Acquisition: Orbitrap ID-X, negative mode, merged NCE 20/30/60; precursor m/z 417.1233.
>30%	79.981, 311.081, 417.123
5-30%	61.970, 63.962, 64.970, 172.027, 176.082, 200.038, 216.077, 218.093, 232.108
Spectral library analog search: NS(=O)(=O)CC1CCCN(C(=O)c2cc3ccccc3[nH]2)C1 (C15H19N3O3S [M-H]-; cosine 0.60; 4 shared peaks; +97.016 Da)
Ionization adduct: [M-H]-
Exact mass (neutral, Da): 418.1311
Top-ranked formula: C19H22N4O5S
Peak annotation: 311.081 C12H15N4O4S-; 79.981 H2NO2S-; 64.970 HO2S-
Canonical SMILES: n1cc(C(=O)N(C)C)c(-c2cc(S(=O)(=O)NCc3ccccc3OC)c(C)o2)[nH]1
Give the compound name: 5-(4-{[(2-METHOXYPHENYL)METHYL]SULFAMOYL}-5-METHYLFURAN-2-YL)-N,N-DIMETHYL-1H-PYRAZOLE-4-CARBOXAMIDE
